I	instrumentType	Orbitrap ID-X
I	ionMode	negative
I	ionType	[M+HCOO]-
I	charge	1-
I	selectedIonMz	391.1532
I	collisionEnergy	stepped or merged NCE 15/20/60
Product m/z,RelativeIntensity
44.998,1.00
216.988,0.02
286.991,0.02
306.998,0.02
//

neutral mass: 346.1554
candidate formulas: C16H19FN6O2 (-1.0 ppm), C13H28FO7P (-1.9 ppm), C14H28ClFO6 (-2.4 ppm), C15H26N2O5S (-3.6 ppm); 36 CHNOPSFCl formulas within 5 ppm
formula: C16H19FN6O2
smiles: Cc1nnnn1-c1ccc(C(=O)N2CCCC2C(=O)N(C)C)c(F)c1
